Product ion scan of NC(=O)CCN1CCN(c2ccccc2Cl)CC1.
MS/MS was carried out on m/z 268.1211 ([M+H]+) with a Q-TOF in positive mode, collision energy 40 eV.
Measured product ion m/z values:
add_peak(70.066, 8) = C4H8N+
add_peak(111.000, 6) = C6H4Cl+
add_peak(130.066, 5) = C9H8N+
add_peak(138.011, 77) = C7H5ClN+
add_peak(159.093, 4)
add_peak(166.043, 100) = C9H9ClN+
add_peak(174.116, 5) = C11H14N2+
add_peak(179.038, 5) = C9H8ClN2+
add_peak(181.053, 5) = C9H10ClN2+
add_peak(194.061, 68)
add_peak(208.077, 3) = C11H13ClN2+
add_peak(209.085, 39) = C11H14ClN2+
Collision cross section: 161.7
